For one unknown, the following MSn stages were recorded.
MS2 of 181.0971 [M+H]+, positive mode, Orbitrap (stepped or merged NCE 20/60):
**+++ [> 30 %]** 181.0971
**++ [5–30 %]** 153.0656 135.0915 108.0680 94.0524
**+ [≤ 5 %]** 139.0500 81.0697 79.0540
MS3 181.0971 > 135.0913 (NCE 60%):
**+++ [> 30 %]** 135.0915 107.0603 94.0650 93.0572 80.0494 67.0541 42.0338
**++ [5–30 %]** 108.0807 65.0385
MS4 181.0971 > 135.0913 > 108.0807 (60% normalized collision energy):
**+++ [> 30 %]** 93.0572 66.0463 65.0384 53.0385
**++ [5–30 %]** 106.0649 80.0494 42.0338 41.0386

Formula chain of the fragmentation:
C9H13N2O2+ -(CH2O2)-> C8H11N2+ -(CHN)-> C7H10N+
Formula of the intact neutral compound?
C9H12N2O2
Identify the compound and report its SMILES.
O=C([O-])C[n+]1c[nH]c2c1CCCC2
